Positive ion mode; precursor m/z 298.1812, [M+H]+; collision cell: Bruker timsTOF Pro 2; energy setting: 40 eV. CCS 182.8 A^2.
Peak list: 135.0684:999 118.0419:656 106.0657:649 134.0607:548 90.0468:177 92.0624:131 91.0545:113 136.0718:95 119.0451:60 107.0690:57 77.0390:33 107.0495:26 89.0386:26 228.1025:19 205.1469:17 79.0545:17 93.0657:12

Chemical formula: C19H23NO2
Assigned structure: CC(C)C(C)NC(=O)c1ccc(COc2ccccc2)cc1
